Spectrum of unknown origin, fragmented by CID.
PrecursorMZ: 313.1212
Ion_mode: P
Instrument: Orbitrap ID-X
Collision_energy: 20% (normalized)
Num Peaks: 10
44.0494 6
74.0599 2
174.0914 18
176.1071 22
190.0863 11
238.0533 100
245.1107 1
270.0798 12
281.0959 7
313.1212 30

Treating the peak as [M+H]+ leaves a neutral of 313.1212 - 1.0073 = 312.1139 Da.
Elemental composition C14H20N2O4S (-1.5 ppm, RDBE 6), picked from 24 formulas within 5 ppm.
Breaking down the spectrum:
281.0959 C13H17N2O3S+, loss of methanol (CH4O)
270.0798 C12H16NO4S+, loss of C2H5N
238.0533 C11H12NO3S+, loss of C3H9NO
176.1071 C11H14NO+, loss of C3H7NO3S
174.0914 C11H12NO+, loss of C3H9NO3S
44.0494 C2H6N+, loss of C12H15NO4S
Likely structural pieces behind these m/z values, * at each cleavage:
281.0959 *CCNS(=O)(=O)c1ccc(N2CCCCC2=O)cc1
238.0533 *S(=O)(=O)c1ccc(N2CCCCC2=O)cc1
176.1071 *c1ccc(N2CCCCC2=O)cc1
174.0914 *c1ccc(N2CCCCC2=O)cc1
Taken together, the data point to COCCNS(=O)(=O)c1ccc(N2CCCCC2=O)cc1 (C14H20N2O4S).
